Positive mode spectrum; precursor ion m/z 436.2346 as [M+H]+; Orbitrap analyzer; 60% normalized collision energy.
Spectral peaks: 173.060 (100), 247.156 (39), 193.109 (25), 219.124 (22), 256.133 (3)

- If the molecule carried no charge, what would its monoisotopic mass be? 435.2270
- Formula, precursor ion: C24H30N5O3+
- Can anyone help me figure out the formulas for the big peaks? 247.156 C13H19N4O+, 219.124 C11H15N4O+, 193.109 C9H13N4O+, 173.060 C11H9O2+
- What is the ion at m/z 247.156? C13H19N4O+
- Neutral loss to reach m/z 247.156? C11H11NO2
- What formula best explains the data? C24H29N5O3
- Identify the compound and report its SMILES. CCc1ccc2occ(C(=O)NC3CCCN(c4cc(N5CCOCC5)ncn4)C3)c2c1
